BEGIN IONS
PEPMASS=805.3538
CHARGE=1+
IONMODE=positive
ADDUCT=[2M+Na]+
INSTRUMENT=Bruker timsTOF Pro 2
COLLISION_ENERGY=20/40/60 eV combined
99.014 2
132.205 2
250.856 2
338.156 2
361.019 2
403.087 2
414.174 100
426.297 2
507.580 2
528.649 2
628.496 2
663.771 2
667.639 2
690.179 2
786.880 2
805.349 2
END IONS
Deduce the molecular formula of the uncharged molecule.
C19H23F2N5O2
Please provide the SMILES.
c1cc(OC(F)F)ccc1-n1nnc(C(=O)N2CCCN(C3CC3)CC2)c1C
